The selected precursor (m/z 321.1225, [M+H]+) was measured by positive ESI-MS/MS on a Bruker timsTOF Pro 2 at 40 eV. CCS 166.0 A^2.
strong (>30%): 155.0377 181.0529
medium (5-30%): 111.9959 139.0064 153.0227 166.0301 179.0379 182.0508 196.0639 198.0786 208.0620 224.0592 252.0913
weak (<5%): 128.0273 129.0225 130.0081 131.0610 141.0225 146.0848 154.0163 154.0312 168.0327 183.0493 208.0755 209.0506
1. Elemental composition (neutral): C14H17ClN6O
2. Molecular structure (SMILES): O=C(CCn1ccnn1)N1CCN(c2ccc(Cl)cn2)CC1
